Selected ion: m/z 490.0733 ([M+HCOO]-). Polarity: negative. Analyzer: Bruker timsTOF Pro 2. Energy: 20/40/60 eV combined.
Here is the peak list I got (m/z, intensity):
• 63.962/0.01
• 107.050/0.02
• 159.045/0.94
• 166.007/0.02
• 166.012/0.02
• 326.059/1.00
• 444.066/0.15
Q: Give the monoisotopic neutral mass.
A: 445.0751
Q: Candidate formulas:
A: C22H20ClNO5S (+0.1 ppm), C14H16ClN7O8 (+0.5 ppm), C12H19F3N7O2PS2 (+4.4 ppm), C10H26ClFN5O5PS2 (-7.8 ppm), C17H24Cl2F2NO4P (-8.3 ppm); 309 CHNOPSFCl formulas within 10 ppm
Q: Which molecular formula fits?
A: C22H20ClNO5S
Q: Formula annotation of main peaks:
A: 444.066 C22H19ClNO5S-, 326.059 C18H13ClNO3-, 159.045 C10H7O2-
Q: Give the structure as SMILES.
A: Cc1ccc2c(=O)cc(C(=O)N(Cc3ccccc3Cl)C3CCS(=O)(=O)C3)oc2c1
